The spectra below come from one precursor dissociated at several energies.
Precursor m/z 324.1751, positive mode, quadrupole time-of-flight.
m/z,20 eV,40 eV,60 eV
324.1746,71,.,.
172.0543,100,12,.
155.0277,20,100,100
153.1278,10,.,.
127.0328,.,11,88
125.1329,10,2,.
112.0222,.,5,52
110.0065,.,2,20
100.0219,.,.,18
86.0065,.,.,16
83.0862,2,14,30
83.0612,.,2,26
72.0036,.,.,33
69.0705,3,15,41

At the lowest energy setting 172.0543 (C6H10N3OS+) is the base peak; at the highest, 155.0277 (C6H7N2OS+) is.
Q: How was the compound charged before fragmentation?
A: [M+H]+
Q: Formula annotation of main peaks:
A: 172.0543 C6H10N3OS+; 155.0277 C6H7N2OS+; 153.1278 C10H17O+; 127.0328 C5H7N2S+; 112.0222 C5H6NS+; 110.0065 C5H4NS+; 100.0219 C4H6NS+; 83.0862 C6H11+
Q: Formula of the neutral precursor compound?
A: C16H25N3O2S
Q: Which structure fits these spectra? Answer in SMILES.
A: Cc1nc(CNC(=O)CC2CCCC(C)(C)C2)sc1C(N)=O
